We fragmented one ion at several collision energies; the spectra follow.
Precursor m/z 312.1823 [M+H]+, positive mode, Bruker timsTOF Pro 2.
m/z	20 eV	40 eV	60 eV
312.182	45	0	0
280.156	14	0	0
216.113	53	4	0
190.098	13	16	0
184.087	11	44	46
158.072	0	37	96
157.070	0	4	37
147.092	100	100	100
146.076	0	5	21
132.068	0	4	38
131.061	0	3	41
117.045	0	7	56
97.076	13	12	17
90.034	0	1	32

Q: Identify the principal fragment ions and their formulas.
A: 280.156 C16H18N5+, 216.113 C12H14N3O+, 190.098 C10H12N3O+, 184.087 C11H10N3+, 158.072 C9H8N3+, 147.092 C9H11N2+, 132.068 C8H8N2+, 131.061 C8H7N2+
Q: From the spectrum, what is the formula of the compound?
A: C17H21N5O
Q: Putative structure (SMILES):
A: COC1CC(c2nc(C)c(C)[nH]2)N(c2ccc(C#N)c(C)n2)C1
